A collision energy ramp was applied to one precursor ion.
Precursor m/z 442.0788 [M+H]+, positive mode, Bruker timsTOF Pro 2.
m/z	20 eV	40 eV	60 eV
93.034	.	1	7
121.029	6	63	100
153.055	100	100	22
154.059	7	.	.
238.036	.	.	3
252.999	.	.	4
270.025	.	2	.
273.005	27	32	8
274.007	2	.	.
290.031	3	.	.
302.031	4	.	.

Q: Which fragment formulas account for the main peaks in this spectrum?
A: 121.029 C7H5O2+
Q: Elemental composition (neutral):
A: C19H15ClF3N3O4
Q: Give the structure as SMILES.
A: COC(=O)c1cc(CNC(=O)c2cnn(-c3cccc(Cl)c3)c2C(F)(F)F)oc1C
